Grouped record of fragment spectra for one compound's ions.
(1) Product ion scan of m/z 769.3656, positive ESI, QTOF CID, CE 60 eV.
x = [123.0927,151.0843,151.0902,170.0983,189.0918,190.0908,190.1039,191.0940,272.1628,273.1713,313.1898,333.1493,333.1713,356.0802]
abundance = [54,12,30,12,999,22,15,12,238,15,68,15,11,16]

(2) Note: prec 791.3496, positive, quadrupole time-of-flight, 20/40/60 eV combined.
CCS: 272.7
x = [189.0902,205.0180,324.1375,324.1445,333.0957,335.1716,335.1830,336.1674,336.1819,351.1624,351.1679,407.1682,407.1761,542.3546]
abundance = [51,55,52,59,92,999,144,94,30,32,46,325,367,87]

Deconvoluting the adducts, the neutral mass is 384.1792 from 769.3656 as [2M+H]+; 384.1802 from 791.3496 as [2M+Na]+.
{"formula": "C20H24N4O4", "fragments": "from the [2M+Na]+ precursor, 333.0957 C16H14N4NaO3+, 189.0902 C12H13O2+", "name": "1-{1-[4-(oxan-4-yl)benzoyl]piperidin-3-yl}-1H-1,2,3-triazole-4-carboxylic acid", "smiles": "O=C(O)c1cn(C2CCCN(C(=O)c3ccc(C4CCOCC4)cc3)C2)nn1"}
